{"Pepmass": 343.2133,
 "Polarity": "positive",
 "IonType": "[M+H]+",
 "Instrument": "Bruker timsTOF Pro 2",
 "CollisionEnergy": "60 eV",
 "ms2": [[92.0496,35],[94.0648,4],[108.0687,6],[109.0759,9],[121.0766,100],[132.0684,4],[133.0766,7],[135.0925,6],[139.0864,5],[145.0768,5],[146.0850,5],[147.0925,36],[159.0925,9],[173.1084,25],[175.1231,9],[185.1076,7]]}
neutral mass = 342.2056
precursor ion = C19H27N4O2+
fragments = 185.1076 C12H13N2+; 175.1231 C11H15N2+; 173.1084 C11H13N2+; 159.0925 C10H11N2+; 147.0925 C9H11N2+; 121.0766 C7H9N2+; 109.0759 C6H9N2+; 92.0496 C6H6N+
formula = C19H26N4O2
rdbe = 9
groups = amide; lactam; aniline nitrogen; pyridine; piperidine; piperazine
smiles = Cc1ccc(N2CCC(C(=O)N3CCN(C4CC4)C(=O)C3)CC2)nc1
name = 1-cyclopropyl-4-[1-(5-methylpyridin-2-yl)piperidine-4-carbonyl]piperazin-2-one
